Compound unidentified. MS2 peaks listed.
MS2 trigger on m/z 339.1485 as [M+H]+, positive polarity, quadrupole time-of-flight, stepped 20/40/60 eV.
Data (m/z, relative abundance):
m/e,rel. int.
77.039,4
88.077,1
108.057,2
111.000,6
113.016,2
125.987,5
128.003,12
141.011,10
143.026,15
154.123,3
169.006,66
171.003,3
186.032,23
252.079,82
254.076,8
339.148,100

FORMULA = C17H23ClN2O3
SMILES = COc1cc(C(=O)NC2CCCC2N2CCC(O)C2)ccc1Cl
